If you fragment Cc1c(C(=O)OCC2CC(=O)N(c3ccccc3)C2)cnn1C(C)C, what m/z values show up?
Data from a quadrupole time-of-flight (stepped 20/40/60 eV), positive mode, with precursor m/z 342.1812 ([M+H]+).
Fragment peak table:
{106.0654 (6) [C7H8N+] 109.0401 (83) [C5H5N2O+] 151.0874 (100) [C8H11N2O+] 174.0924 (3) [C11H12NO+] 342.1815 (15) [C19H24N3O3+]}
Collision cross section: 172.7
